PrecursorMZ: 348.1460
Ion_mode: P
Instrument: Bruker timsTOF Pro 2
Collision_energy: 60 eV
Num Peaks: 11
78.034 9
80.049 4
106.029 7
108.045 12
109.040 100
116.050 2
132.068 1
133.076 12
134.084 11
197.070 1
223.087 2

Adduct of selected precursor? [M+H]+. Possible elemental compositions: C19H17N5O2 (+1.4 ppm), C14H18ClN9 (+3.9 ppm), C13H28Cl2FN3S (+6.4 ppm); 63 CHNOPSFCl formulas within 10 ppm. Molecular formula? C19H17N5O2. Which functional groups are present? amide; benzene ring; pyridine; pyrazole. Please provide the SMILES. Cc1cc(C(=O)Nc2ccc3c(c2)CCN3C(=O)c2cccnc2)[nH]n1.
